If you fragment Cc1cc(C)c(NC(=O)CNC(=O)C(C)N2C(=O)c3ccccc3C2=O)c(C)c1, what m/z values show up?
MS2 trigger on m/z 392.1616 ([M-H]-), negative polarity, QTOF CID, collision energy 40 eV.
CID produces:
134.098 [63]
146.025 [1000]
159.033 [62]
173.108 [31]
174.055 [150]
189.104 [57]
191.119 [322]
213.067 [25]
217.098 [52]
Collision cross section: 203.9
